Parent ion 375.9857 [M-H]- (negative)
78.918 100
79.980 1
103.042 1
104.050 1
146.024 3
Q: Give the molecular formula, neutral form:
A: C13H16BrNO5S
Q: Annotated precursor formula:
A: C13H15BrNO5S-
Q: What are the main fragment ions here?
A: 146.024 C8H4NO2-; 78.918 Br-
Q: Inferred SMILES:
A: Cc1c(Br)cc(NS(=O)(=O)CC2CCCO2)cc1C(=O)O
Q: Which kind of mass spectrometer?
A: Bruker timsTOF Pro 2
Q: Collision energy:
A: 60 eV
Q: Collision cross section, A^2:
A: 175.8
